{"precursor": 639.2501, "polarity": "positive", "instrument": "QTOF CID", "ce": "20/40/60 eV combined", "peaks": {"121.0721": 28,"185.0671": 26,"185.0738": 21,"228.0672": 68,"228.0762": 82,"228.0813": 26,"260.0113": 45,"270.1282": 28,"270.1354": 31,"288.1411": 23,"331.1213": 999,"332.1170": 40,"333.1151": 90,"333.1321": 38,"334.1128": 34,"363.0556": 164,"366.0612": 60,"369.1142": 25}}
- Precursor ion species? [2M+Na]+
- Assigned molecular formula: C14H20N4O2S
- Moieties: amide; urea; thioether; pyridine
- Can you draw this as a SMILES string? Cc1ccc(NC(=O)CCNC(=O)N2CCSCC2)nc1
